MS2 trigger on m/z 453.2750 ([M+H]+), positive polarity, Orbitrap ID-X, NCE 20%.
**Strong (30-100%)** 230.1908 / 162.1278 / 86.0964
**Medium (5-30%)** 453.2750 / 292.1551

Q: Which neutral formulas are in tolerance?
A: C18H38FN6O4P (+0.2 ppm), C27H36N2O4 (+0.5 ppm), C20H33F5N6 (-2.1 ppm), C17H38Cl2N10 (+4.3 ppm), C20H41FN4O2S2 (+4.9 ppm); 42 CHNOPSFCl formulas within 5 ppm
Q: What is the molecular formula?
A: C27H36N2O4
Q: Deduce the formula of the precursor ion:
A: C27H37N2O4+
Q: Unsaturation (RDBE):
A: 11
Q: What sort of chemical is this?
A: Piperidines / Phenylpiperidines
Q: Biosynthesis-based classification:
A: Terpenoids; Diterpenoids; Abietane diterpenoids
Q: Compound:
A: Repaglinide
Q: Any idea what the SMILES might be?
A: CCOc1cc(CC(=O)NC(CC(C)C)c2ccccc2N2CCCCC2)ccc1C(=O)O
